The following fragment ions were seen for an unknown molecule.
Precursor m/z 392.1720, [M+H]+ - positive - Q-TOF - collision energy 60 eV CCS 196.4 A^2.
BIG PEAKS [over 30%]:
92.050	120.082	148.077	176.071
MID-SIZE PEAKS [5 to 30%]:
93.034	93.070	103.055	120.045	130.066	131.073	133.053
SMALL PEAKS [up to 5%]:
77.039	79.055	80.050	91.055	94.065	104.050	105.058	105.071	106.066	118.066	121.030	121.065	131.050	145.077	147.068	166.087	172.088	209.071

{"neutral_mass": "391.1644", "precursor_ion": "C21H22N5O3+", "fragments": "176.071 C10H10NO2+; 148.077 C9H10NO+; 92.050 C6H6N+", "diagnostic_ions": "77.039 = phenyl", "formula": "C21H21N5O3", "rdbe": "14", "groups": "amide, benzene ring, pyrazole", "smiles": "c1ccc(NC(=O)CC)cc1C(=O)Nc1cc(C(N)=O)ccc1-n1cc(C)cn1"}
